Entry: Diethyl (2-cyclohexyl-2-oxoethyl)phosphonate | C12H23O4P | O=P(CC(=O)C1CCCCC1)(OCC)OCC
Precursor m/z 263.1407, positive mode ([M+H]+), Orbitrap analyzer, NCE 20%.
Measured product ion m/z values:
107.0855=42 | 163.0388=2 | 189.0675=71 | 207.0781=100 | 217.0990=30 | 235.1095=97 | 245.1302=8 | 263.1406=61
